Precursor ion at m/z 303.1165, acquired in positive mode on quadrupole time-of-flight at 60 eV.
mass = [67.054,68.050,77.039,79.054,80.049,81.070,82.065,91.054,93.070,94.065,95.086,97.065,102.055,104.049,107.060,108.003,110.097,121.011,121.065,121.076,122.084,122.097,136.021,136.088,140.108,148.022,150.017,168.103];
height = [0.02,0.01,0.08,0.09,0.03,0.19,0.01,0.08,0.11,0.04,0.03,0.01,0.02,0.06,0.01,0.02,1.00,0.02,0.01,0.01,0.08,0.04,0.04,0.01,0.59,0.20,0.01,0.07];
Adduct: [M+H]+
Q: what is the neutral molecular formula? C16H18N2O2S
Tentative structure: O=C(O)C1C2CCCC2CN1Cc1nc2ccccc2s1
